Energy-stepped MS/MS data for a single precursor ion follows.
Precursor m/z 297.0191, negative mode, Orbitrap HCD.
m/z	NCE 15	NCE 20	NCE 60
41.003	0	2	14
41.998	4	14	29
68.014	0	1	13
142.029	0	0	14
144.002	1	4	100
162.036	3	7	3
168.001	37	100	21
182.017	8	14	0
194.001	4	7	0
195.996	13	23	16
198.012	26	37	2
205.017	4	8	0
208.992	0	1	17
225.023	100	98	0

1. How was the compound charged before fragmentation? [M-H]-
2. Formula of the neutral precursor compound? C11H8ClFN4O3
3. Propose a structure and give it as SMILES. O=C(O)Cn1cc(C(=O)Nc2ccc(Cl)c(F)c2)nn1
